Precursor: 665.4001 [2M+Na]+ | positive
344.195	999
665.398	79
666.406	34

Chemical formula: C17H27N3O3
Which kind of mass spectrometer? Bruker timsTOF Pro 2
CE: 20 eV
CCS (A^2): 264.4
